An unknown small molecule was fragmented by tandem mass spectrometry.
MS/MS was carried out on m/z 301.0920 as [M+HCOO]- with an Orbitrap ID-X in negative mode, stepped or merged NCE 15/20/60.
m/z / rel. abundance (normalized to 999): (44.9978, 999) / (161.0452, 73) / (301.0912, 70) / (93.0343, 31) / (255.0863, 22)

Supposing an [M+HCOO]- ion, M works out to 301.0920 - 44.9982 = 256.0938 Da.
Mass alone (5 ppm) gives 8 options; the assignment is C12H16O6, error -3.5 ppm, RDBE 5.
Observed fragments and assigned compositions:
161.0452 C6H9O5-, loss of C7H8O3
93.0343 C6H5O-, loss of C7H12O7
44.9978 CHO2-, loss of C12H16O6
Assign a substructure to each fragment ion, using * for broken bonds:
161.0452 *C1OC(CO)C(O)C(O)C1O
93.0343 *Oc1ccccc1
The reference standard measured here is Phenyl beta-D-glucopyranoside, C12H16O6, OCC1OC(Oc2ccccc2)C(O)C(O)C1O.
Chemical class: Organic oxygen compounds > Organooxygen compounds > Carbohydrates and carbohydrate conjugates
Family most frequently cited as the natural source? Orchidaceae
